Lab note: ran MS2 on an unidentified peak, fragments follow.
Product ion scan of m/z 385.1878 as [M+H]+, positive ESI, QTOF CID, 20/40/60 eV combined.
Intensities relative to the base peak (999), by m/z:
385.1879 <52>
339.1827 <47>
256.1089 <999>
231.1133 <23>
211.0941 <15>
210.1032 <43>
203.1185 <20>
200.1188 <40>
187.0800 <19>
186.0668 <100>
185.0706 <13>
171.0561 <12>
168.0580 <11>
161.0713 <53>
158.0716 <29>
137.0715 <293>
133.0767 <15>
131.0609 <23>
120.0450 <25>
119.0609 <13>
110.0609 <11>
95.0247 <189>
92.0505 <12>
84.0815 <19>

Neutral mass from [M+H]+: 385.1878 - 1.0073 = 384.1805 Da.
85 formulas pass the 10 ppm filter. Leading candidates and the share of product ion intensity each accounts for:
C11H26FN8O4P +1.7 ppm, 86%
C20H24N4O4 +2.0 ppm, 96%
C10H22F2N10O4 +3.0 ppm, 83%
C16H28F3N2O3P +4.1 ppm, 80%
C11H29N8O3PS -4.1 ppm, 83%
C20H24N4O4 is favoured by the fragmentation data (+2.0 ppm; RDBE 11).
Here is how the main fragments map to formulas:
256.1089 C14H14N3O2+, loss of C6H11NO2
186.0668 C10H8N3O+, loss of C10H17NO3
161.0713 C9H9N2O+, loss of C11H16N2O3
137.0715 C7H9N2O+, loss of C13H16N2O3
95.0247 C4H3N2O+, loss of C16H22N2O3
Matched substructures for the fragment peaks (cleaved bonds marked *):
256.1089 *C(=O)c1cccc(NC(=O)c2ccn(C(C)C)n2)c1
186.0668 *c1cccc(NC(=O)c2ccn(*)n2)c1
137.0715 *C(=O)c1ccn(C(C)C)n1
95.0247 *C(=O)c1ccn(*)n1
The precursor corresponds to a C20H24N4O4 species with structure c1cn(C(C)C)nc1C(=O)Nc1cccc(C(=O)N2CCCCC2C(=O)O)c1.
